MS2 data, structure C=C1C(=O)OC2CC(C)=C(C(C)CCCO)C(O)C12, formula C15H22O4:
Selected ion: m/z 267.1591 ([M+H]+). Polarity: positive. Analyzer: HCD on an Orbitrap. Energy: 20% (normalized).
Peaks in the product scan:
strong (>30%): 185.133 [C14H17+] 203.143 [C14H19O+] 231.139 [C15H19O2+] 85.065 [C5H9O+] 189.091 [C12H13O2+]
medium (5-30%): 175.076 [C11H11O2+] 249.149 [C15H21O3+] 143.086 [C11H11+] 161.060 [C10H9O2+] 213.128 [C15H17O+] 69.070 [C5H9+] 163.076 [C10H11O2+] 195.117 [C15H15+] 147.080 [C10H11O+] 157.101 [C12H13+] 129.070 [C10H9+]
